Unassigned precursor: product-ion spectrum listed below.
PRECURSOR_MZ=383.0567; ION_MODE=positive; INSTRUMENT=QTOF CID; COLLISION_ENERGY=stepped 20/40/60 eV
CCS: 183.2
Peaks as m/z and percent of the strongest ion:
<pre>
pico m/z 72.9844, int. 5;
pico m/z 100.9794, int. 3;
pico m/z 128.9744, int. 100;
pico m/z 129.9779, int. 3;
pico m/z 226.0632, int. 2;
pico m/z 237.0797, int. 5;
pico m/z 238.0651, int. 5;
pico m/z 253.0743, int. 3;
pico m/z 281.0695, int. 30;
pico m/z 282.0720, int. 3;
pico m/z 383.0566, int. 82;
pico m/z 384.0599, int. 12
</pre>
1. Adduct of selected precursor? [M+H]+
2. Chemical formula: C17H16Cl2N2O4
3. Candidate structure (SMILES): O=C(c1ccc(Cl)o1)N1CC2CCCN(C(=O)c3ccc(Cl)o3)C2C1
